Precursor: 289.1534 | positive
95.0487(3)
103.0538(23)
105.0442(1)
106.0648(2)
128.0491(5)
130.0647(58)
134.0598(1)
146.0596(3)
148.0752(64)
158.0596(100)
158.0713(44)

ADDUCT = [M+H]+
NEUTRAL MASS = 288.1474
FORMULA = C16H20N2O3
SMILES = CCC(C)C(NC(=O)c1ccc2c(ccn2C)c1)C(=O)O
INSTRUMENT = Orbitrap ID-X
COLLISION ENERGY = 60% (normalized)
